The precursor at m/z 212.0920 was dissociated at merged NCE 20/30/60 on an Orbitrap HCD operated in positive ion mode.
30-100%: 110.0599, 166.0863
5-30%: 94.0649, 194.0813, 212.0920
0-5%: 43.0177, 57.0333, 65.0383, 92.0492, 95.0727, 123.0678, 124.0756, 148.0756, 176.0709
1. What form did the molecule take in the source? [M+H]+
2. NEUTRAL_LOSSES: H2O (water) to 194.0813; CH2O2 (formic acid (or H2O + CO)) to 166.0863
3. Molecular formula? C10H13NO4
4. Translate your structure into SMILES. n1(CC(C)(O)C(=O)O)ccc(C)cc1=O
